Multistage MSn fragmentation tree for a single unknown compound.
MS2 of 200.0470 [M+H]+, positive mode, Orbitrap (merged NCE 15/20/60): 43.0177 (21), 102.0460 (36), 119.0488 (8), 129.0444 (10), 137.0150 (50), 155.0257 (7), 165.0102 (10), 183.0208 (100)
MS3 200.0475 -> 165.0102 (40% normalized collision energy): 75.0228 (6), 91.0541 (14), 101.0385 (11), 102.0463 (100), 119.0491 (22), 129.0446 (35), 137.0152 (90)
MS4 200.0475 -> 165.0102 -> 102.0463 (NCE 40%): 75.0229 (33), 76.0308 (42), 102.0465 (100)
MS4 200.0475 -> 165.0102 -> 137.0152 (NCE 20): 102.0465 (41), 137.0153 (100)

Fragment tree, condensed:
C9H11ClNO2+ -(H5NO)-> C9H6ClO+ -(CClO)-> C8H6+
C9H11ClNO2+ -(H5NO)-> C9H6ClO+ -(CO)-> C8H6Cl+
formula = C9H10ClNO2
smiles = CC(N)(C(=O)O)c1ccc(Cl)cc1
name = 2-amino-2-(4-chlorophenyl)propanoic Acid
